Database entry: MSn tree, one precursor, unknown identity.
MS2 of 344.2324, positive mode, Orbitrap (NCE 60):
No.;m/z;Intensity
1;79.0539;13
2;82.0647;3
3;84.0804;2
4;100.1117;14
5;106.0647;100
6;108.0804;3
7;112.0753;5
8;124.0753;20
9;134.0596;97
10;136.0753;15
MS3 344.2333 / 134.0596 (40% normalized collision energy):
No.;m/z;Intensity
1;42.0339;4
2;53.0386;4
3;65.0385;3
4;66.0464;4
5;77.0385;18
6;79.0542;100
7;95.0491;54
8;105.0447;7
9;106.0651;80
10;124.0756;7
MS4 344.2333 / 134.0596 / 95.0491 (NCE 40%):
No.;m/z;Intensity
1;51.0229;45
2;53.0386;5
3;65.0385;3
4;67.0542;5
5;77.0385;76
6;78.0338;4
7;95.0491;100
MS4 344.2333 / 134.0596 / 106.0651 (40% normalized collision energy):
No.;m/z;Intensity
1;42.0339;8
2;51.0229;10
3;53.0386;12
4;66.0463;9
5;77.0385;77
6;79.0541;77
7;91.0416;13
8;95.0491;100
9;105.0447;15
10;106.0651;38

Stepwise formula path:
C20H30N3O2+, minus C12H22N2O gives C8H8NO+, minus C2HN gives C6H7O+
C20H30N3O2+, minus C12H22N2O gives C8H8NO+, minus CO gives C7H8N+
Q: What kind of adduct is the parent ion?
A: [M+H]+
Q: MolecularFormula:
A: C20H29N3O2
Q: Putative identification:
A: 2,6-dimethyl-3-[4-(4-methylpiperidine-1-carbonyl)piperidine-1-carbonyl]pyridine
Q: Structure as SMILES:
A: C1CN(C(=O)C2CCN(C(=O)c3ccc(C)nc3C)CC2)CCC1C
